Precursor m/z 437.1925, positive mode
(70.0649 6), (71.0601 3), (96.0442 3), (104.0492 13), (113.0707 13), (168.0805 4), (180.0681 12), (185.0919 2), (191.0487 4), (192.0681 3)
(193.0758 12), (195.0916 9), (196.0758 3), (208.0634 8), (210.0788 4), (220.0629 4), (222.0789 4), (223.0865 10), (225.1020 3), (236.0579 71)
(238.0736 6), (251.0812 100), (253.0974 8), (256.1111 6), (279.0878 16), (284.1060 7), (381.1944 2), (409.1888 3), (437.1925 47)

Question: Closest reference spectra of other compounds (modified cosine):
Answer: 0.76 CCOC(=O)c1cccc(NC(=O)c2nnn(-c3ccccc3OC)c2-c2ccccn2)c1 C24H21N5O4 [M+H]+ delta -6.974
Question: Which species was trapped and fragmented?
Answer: [M+H]+
Question: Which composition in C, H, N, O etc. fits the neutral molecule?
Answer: C22H24N6O4
Question: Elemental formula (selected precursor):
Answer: C22H25N6O4+
Question: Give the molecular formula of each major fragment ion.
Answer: 279.0878 C15H11N4O2+, 113.0707 C5H9N2O+, 70.0649 C4H8N+
Question: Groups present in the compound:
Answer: amide, methoxy, carbamate, benzene ring, pyridine, piperazine
Question: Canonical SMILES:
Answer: CCOC(=O)N1CCN(C(=O)c2nnn(-c3ccccc3OC)c2-c2ccccn2)CC1
Question: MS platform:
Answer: Orbitrap ID-X
Question: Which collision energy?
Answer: stepped or merged NCE 20/30/60
